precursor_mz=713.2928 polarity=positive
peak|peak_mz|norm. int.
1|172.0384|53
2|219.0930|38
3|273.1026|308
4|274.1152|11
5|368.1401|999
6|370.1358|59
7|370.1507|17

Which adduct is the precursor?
[2M+Na]+
Neutral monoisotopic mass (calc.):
345.1511
Assigned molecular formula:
C18H23N3O2S
Compound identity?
1-{3-[3-(4,5-dimethyl-1,3-thiazol-2-yl)piperidin-1-yl]-3-oxopropyl}-1,2-dihydropyridin-2-one
Inferred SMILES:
Cc1nc(C2CCCN(C(=O)CCn3ccccc3=O)C2)sc1C
MS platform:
Bruker timsTOF Pro 2
CE:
60 eV
CCS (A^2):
262.1
